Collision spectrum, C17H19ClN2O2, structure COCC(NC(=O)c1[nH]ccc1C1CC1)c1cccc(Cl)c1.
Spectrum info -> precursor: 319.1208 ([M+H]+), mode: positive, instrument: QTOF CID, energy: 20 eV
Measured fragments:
+++, > 30 %: 106.0656 [C7H8N+]	134.0606 [C8H8NO+]	151.0869 [C8H11N2O+]
++, 5–30 %: 169.0419 [C9H10ClO+]	186.0686 [C9H13ClNO+]	287.0951 [C16H16ClN2O+]
+, ≤ 5 %: 79.0549 [C6H7+]	319.1224 [C17H20ClN2O2+]
